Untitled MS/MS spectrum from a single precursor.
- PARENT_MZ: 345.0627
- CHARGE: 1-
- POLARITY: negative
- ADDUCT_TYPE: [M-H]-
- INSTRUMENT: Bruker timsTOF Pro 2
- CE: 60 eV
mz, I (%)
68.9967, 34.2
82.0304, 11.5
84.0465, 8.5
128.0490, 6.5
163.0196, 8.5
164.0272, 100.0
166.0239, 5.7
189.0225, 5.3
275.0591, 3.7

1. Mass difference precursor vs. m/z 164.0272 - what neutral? C6H6F3NO2
2. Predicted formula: C15H14ClF3N2O2
3. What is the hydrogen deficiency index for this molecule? 8
4. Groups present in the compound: amide; alcohol; benzene ring; indole; pyrrolidine; trifluoromethyl; aryl chloride
5. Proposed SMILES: Cc1[nH]c2ccc(Cl)cc2c1C(=O)N1CCC(O)(C(F)(F)F)C1
